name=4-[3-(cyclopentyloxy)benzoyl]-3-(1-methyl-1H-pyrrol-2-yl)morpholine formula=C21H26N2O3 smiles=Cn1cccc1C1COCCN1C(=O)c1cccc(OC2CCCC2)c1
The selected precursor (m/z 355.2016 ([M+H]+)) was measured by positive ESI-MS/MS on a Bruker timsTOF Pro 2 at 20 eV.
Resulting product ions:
strong (>30%): 189.0918 [C12H13O2+] 274.1444 [C16H20NO3+]
medium (5-30%): 124.0761 [C7H10NO+] 206.0808 [C11H12NO3+] 232.1337 [C14H18NO2+]
weak (<5%): 121.0279 [C7H5O2+] 355.2009 [C21H27N2O3+]
